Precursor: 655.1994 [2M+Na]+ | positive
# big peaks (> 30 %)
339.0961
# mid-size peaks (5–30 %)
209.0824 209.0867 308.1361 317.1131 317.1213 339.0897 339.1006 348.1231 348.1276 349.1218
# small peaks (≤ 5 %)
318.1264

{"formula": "C16H16N2O5", "precursor_ion": "C32H32N4NaO10+", "instrument": "Bruker timsTOF Pro 2", "collision_energy": "20 eV", "ccs": "245.4"}
